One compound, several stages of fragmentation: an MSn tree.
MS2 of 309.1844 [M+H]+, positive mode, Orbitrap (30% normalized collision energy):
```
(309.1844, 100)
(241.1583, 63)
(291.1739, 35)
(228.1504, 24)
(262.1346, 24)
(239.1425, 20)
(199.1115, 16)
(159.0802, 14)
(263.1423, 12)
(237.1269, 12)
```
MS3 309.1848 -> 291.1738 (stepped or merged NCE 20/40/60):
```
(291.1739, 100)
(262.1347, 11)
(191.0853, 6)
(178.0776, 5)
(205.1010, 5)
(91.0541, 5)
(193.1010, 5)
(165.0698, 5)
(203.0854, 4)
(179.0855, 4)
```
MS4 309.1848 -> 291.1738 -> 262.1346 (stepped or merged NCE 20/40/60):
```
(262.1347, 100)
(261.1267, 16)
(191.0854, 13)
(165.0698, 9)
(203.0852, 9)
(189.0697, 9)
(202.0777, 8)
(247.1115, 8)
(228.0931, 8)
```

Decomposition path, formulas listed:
C21H25O2+ -(H2O)-> C21H23O+ -(C2H5)-> C19H18O+
Formula	C21H24O2
Smiles	C#CC1(O)CCC2C3CCC4=CC(=O)CCC4=C3C=CC21CC
Name	Gestrinone
